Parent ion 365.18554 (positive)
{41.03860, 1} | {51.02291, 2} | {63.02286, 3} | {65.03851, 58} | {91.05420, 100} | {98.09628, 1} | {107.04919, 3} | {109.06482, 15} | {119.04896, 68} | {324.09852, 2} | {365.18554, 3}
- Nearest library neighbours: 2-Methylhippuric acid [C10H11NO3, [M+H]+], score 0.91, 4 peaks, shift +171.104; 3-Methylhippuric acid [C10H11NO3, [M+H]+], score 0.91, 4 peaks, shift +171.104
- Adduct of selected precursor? [M+H]+
- Monoisotopic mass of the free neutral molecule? 364.1787
- Candidate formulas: C22H24N2O3 (-1.2 ppm), C17H33ClN2S2 (+2.5 ppm), C16H29ClF4O2 (-2.6 ppm), C15H21FN8O2 (+3.1 ppm); 30 CHNOPSFCl formulas within 5 ppm
- Determine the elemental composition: C22H24N2O3
- Which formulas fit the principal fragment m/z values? 119.04896 C8H7O+; 91.05420 C7H7+; 65.03851 C5H5+
- Which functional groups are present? amide, benzene ring, piperidine
- Can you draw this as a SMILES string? Cc1ccccc1C(=O)NC1CCN(C(=O)C2COc3ccccc32)CC1
- Instrument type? Orbitrap ID-X, MSn scans merged into one pseudo-MS2
- Energy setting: stepped or merged NCE 20/30/40/60
